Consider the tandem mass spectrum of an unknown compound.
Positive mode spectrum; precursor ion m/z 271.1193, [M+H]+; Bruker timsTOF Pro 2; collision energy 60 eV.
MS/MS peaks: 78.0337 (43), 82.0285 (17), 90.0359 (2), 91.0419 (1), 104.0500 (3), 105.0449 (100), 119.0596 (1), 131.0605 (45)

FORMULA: C14H14N4O2
GROUPS: amide, pyridine, imidazole
SMILES: Cc1noc(C)c1C(=O)NCc1cn2ccccc2n1
